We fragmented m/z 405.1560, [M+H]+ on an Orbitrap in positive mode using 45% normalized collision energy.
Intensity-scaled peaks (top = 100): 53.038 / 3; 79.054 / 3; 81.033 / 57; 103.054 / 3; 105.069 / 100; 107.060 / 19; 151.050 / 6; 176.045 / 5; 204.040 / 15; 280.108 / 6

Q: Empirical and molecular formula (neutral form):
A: C22H20N4O4
Q: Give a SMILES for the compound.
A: O=C(Cn1c(=O)n(CCc2ccccc2)c(=O)c2ncccc21)NCc1ccco1
